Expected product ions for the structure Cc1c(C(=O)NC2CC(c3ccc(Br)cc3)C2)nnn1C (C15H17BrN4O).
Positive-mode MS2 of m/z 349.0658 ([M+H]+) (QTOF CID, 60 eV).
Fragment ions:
[129.0704,100] C10H9+ | [115.0548,62] C9H7+ | [128.0626,33] C10H8+ | [127.0546,11] C10H7+ | [168.9652,6] C7H6Br+ | [102.0473,2] C8H6+
Collision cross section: 185.4
